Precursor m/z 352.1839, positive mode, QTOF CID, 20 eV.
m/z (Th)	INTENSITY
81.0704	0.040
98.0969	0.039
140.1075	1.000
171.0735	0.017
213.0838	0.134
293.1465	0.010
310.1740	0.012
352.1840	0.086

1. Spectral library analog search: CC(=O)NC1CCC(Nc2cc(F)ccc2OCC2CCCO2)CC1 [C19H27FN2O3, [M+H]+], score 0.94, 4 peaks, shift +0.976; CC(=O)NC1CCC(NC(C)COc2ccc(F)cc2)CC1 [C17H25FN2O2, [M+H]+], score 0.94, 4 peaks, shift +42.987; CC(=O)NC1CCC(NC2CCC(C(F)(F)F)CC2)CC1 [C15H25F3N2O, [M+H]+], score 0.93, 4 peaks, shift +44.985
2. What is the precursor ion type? [M+H]+
3. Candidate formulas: C21H25N3S (-0.8 ppm), C18H23F2N3O2 (+2.2 ppm), C17H28ClF2NO2 (-3.0 ppm), C15H30ClN3O2S (+5.4 ppm); 42 CHNOPSFCl formulas within 10 ppm
4. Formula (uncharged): C18H23F2N3O2
5. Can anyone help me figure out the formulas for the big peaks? 213.0838 C10H11F2N2O+; 140.1075 C8H14NO+; 98.0969 C6H12N+; 81.0704 C6H9+
6. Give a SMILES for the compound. CC(=O)NC1CCC(NC2CC(=O)N(c3c(F)cccc3F)C2)CC1
